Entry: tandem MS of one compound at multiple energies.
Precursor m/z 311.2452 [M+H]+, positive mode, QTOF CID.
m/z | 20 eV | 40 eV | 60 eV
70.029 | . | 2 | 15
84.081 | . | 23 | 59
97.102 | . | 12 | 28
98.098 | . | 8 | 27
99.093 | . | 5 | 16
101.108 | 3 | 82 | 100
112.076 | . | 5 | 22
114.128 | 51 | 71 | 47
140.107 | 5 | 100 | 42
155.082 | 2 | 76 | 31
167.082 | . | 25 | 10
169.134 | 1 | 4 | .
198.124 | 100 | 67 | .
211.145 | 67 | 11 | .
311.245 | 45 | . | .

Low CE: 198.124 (C9H16N3O2+) most intense. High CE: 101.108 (C5H13N2+) most intense.
What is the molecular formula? C16H30N4O2
What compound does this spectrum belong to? 3,3-dimethyl-N-[3-(4-methylpiperazin-1-yl)-3-oxopropyl]piperidine-1-carboxamide
Candidate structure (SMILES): CN1CCN(C(=O)CCNC(=O)N2CCCC(C)(C)C2)CC1
